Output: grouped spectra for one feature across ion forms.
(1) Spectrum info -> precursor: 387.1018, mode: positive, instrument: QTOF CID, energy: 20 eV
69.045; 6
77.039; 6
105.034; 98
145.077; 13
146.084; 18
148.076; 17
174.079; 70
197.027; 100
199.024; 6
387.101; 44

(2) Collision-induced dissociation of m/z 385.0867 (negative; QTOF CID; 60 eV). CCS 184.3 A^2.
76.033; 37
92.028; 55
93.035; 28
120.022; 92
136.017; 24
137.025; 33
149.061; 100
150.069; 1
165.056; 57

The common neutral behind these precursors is 386.0945 from 387.1018 as [M+H]+; 386.0940 from 385.0867 as [M-H]-.
Formula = C19H18N2O5S
Fragments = from the [M-H]- precursor, 149.061 C9H9O2-, 120.022 C7H4O2-, 93.035 C6H5O-, 92.028 C6H4O-, 76.033 C6H4-
Smiles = CCOC(=O)c1ccc(S(=O)(=O)Nc2c(C)noc2-c2ccccc2)cc1
